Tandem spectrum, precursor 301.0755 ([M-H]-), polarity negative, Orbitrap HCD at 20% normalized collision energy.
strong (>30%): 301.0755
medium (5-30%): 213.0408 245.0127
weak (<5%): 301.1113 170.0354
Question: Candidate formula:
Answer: C14H14N4O2S
Question: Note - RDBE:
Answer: 10
Question: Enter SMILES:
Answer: CCCCSc1nc(=O)c2nc3ccccc3c(=O)n2[nH]1
